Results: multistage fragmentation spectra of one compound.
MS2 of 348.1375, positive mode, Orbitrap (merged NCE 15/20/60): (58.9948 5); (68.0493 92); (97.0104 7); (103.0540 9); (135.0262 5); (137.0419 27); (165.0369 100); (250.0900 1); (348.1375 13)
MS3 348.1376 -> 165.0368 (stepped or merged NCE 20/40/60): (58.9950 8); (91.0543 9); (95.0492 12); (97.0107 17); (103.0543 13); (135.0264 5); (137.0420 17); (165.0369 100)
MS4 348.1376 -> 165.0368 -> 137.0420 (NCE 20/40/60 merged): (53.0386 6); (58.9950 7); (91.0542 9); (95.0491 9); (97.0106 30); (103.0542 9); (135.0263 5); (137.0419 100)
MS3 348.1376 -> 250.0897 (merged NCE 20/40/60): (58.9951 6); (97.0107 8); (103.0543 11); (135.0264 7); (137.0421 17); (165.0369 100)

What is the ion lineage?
C17H22N3O3S+ -(C8H13N3O2)-> C9H9OS+ -(CO)-> C8H9S+
C17H22N3O3S+ -(C4H6N2O)-> C13H16NO2S+
Ion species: [M+H]+. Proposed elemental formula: C17H21N3O3S. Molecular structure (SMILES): CCc1nnc(C2CC(O)CN2C(=O)c2csc3c2CCCC3)o1.
